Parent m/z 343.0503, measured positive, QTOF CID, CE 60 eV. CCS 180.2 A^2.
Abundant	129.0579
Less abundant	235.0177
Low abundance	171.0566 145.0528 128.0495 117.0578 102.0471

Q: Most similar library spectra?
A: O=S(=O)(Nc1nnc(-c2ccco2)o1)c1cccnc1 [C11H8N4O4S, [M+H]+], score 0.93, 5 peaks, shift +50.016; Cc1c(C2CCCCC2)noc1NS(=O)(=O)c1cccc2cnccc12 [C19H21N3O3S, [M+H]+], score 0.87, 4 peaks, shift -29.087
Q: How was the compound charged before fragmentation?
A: [M+H]+
Q: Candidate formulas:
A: C15H16ClFN2S2 (+0.8 ppm), C15H10N4O4S (+2.2 ppm), C17H17Cl2FS (+5.3 ppm), C16H11FN4S2 (+6.2 ppm), C20H10N2O2S (-9.6 ppm); 128 CHNOPSFCl formulas within 10 ppm
Q: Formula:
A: C15H10N4O4S
Q: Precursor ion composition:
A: C15H11N4O4S+
Q: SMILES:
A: O=S(=O)(Nc1nnc(-c2ccco2)o1)c1cccc2ncccc12
